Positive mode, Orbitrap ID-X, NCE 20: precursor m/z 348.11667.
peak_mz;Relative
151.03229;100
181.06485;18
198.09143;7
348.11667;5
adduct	[M+H]+
formula	C20H17N3OS
fragments	198.09143 C13H12NO+; 181.06485 C13H9O+; 151.03229 C7H7N2S+
smiles	Cc1ccnc(NC(=S)NC(=O)c2ccc(-c3ccccc3)cc2)c1
